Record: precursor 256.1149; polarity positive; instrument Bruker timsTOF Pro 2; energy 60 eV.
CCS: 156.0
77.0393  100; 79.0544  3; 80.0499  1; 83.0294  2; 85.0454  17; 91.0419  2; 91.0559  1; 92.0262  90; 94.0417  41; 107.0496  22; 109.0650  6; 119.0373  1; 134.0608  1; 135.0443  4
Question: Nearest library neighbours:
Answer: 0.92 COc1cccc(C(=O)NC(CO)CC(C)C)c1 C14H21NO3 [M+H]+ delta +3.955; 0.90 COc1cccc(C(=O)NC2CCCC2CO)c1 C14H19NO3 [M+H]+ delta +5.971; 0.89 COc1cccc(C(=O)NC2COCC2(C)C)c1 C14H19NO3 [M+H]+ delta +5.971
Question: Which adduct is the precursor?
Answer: [M+H]+
Question: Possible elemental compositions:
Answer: C13H15F2NO2 (+2.1 ppm), C10H22ClNO2S (+6.5 ppm), C7H18ClN5O3 (-8.6 ppm); 15 CHNOPSFCl formulas within 10 ppm
Question: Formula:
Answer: C13H15F2NO2
Question: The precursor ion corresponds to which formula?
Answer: C13H16F2NO2+
Question: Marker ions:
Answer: 135.0443 = methylenedioxybenzyl or methoxybenzoyl
Question: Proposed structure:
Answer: C(=O)(NCC1CC(F)(F)C1)c1cccc(OC)c1
